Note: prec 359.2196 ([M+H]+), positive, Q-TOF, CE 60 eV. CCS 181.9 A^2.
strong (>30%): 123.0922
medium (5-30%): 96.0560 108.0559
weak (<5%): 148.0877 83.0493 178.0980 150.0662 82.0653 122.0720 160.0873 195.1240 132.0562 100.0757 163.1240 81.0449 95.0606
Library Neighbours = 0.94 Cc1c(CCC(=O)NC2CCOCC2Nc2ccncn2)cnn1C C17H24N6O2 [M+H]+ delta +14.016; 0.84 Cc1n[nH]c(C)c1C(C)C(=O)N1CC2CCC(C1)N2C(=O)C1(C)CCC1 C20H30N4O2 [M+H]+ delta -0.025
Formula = C18H26N6O2
Fragments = 123.0922 C7H11N2+; 108.0559 C5H6N3+; 96.0560 C4H6N3+
Name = N-[(3S,4S)-3-[(pyrimidin-4-yl)amino]oxan-4-yl]-3-(1,3,5-trimethyl-1H-pyrazol-4-yl)propanamide
Smiles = Cc1nn(C)c(C)c1CCC(=O)NC1CCOCC1Nc1ccncn1
